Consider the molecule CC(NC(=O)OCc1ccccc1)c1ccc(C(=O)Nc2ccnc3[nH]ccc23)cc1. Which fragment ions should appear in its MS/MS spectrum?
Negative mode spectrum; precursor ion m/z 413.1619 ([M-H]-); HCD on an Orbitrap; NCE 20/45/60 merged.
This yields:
INTENSE (>30%): 262.0967 [C16H12N3O-], 413.1603 [C24H21N4O3-] | MODERATE (5-30%): 41.9979 [CNO-], 132.0556 [C7H6N3-], 158.0347 [C8H4N3O-], 236.0813 [C14H10N3O-], 305.1026 [C17H13N4O2-] | FAINT (<5%): 115.0292 [C7H3N2-], 214.0065, 263.0922 [C15H11N4O-]
